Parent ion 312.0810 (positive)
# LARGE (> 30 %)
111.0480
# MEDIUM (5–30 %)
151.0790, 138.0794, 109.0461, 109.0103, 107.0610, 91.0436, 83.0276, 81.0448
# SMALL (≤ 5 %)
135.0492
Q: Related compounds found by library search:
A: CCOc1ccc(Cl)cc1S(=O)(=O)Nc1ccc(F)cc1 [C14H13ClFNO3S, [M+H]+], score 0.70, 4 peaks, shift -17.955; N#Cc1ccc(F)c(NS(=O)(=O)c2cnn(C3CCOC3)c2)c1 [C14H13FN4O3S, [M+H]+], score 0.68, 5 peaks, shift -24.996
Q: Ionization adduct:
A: [M+H]+
Q: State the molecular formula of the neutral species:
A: C13H14FN3O3S
Q: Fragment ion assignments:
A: 109.0461 C7H6F+; 81.0448 C4H5N2+
Q: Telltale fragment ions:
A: 109.0461 = fluorobenzyl
Q: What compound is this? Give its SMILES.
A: O=S(=O)(Nc1ccccc1F)c1cnn(C2CCOC2)c1
Q: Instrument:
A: Bruker timsTOF Pro 2
Q: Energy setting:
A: 60 eV
Q: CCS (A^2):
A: 167.0
